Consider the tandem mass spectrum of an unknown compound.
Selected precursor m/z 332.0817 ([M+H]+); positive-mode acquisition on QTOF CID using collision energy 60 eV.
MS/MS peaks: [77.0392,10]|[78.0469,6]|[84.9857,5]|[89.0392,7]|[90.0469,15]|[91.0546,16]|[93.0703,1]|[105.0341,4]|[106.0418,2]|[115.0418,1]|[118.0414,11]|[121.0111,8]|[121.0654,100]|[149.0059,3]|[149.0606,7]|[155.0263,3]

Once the [M+H]+ adduct is accounted for, M = 332.0817 - 1.0073 = 331.0744 Da.
The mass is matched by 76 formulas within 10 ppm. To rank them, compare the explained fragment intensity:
C9H16F2N3O6P -0.2 ppm, 100%
C14H13N5O3S +1.6 ppm, 100%
C11H14FN5O4S -1.9 ppm, 100%
C12H15FN3O5P +3.3 ppm, 100%
C12H18N3O4PS -3.4 ppm, 100%
Tie-break: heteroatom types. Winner C14H13N5O3S (+1.6 ppm, RDBE 11); runner-up C9H16F2N3O6P needs more element kinds.
Proposed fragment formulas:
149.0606 C9H9O2+, loss of C5H5N5OS
121.0654 C8H9O+, loss of C6H5N5O2S
121.0111 C7H5S+, loss of C7H9N5O3
105.0341 C7H5O+, loss of C7H9N5O2S; benzoyl
91.0546 C7H7+, loss of C7H7N5O3S; benzyl/tropylium
90.0469 C7H6+, loss of C7H8N5O3S
89.0392 C7H5+, loss of C7H9N5O3S
78.0469 C6H6+, loss of C8H8N5O3S
77.0392 C6H5+, loss of C8H9N5O3S; phenyl
The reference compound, COC(=O)c1ccc(CSc2nnc3nc(O)c(C)nn23)cc1, has the formula C14H13N5O3S.
